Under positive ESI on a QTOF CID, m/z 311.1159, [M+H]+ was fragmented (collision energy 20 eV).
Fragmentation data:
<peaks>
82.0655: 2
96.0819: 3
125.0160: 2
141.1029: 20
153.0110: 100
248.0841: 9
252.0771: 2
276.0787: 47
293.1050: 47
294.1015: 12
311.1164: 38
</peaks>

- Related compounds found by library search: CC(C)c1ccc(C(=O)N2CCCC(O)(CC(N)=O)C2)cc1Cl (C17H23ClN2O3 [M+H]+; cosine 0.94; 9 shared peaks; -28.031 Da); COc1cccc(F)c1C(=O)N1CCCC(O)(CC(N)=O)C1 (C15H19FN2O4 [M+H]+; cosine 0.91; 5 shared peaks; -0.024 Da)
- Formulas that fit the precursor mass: C15H19ClN2O3 (+0.7 ppm), C8H19ClN8OS (-1.6 ppm), C9H20ClN6O2P (+4.0 ppm), C7H17F3N4O6 (-4.5 ppm); 44 CHNOPSFCl formulas within 10 ppm
- Based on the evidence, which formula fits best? C15H19ClN2O3
- Peak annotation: 293.1050 C15H18ClN2O2+; 276.0787 C15H15ClNO2+; 153.0110 C8H6ClO+
- Any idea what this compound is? 2-[1-(3-chloro-2-methylbenzoyl)-3-hydroxypiperidin-3-yl]acetamide
- Report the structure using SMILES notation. Cc1c(Cl)cccc1C(=O)N1CCCC(O)(CC(N)=O)C1
